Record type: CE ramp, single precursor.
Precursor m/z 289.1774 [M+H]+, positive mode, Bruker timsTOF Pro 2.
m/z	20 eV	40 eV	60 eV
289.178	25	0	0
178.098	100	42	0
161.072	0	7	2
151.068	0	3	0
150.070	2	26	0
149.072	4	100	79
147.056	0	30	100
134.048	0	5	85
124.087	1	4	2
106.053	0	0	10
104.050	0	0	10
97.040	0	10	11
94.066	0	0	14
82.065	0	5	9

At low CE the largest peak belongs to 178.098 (C9H12N3O+); by high CE, 147.056 (C8H7N2O+) is largest.
{"fragments": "178.098 C9H12N3O+; 149.072 C8H9N2O+; 147.056 C8H7N2O+; 97.040 C4H5N2O+", "formula": "C14H20N6O", "smiles": "CCn1c(C)nnc1CN1CCCC1c1ccc(O)nn1"}
